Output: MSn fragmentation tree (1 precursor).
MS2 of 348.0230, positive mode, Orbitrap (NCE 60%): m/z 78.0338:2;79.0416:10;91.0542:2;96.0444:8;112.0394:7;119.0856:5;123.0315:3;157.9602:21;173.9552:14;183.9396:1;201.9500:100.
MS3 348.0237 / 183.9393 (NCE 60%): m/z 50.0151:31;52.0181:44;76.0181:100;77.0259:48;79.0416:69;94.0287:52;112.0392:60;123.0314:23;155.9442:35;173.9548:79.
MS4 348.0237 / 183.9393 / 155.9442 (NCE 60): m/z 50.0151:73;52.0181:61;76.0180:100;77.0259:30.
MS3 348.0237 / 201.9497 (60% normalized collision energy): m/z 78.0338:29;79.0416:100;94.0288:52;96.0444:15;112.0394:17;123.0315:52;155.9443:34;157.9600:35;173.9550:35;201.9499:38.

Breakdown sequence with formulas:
C16H15BrNO3+, minus C10H12O2 gives C6H3BrNO+, minus CO gives C5H3BrN+
C16H15BrNO3+, minus C10H10O gives C6H5BrNO2+
Which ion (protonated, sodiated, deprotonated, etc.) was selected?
[M+H]+
What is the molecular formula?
C16H14BrNO3
Report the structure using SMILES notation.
Cc1ccc(C(=O)C(C)OC(=O)c2ccc(Br)cn2)cc1
Any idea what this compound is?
1-(4-methylphenyl)-1-oxopropan-2-yl 5-bromopyridine-2-carboxylate
